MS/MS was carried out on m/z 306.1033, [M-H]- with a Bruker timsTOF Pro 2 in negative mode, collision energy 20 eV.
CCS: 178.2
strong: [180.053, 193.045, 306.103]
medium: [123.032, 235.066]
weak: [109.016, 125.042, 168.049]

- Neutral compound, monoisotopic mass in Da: 307.1103
- What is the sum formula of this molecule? C13H17N5O2S
- What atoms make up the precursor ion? C13H16N5O2S-
- What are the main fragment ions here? 235.066 C10H11N4OS-; 180.053 C6H6N5O2-; 125.042 C7H9S-; 123.032 C4H3N4O-
- What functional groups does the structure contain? amide; thiophene
- In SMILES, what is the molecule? c1cc(C(C)C)sc1C(=O)Nc1ncn(CC(=O)NC)n1
